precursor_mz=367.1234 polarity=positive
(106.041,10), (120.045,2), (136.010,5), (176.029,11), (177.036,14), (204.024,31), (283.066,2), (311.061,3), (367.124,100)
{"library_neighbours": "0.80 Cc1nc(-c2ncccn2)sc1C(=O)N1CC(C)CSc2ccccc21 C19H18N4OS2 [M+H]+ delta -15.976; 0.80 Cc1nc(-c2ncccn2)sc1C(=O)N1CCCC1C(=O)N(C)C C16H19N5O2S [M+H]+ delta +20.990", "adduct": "[M+H]+", "neutral_mass": "366.1150", "candidate_formulas": "C19H18N4O2S (+2.9 ppm), C11H14F4N8O2 (-4.0 ppm), C9H24Cl2N6O5 (-6.6 ppm), C24H18N2S (-8.0 ppm); 118 CHNOPSFCl formulas within 10 ppm", "formula": "C19H18N4O2S", "groups": "amide; benzene ring; thiazole; pyrimidine", "name": "2-ethyl-4-[4-methyl-2-(pyrimidin-2-yl)-1,3-thiazole-5-carbonyl]-3,4-dihydro-2H-1,4-benzoxazine", "smiles": "CCC1CN(C(=O)c2sc(-c3ncccn3)nc2C)c2ccccc2O1", "instrument": "Bruker timsTOF Pro 2", "collision_energy": "20/40/60 eV combined", "ccs": "185.1"}
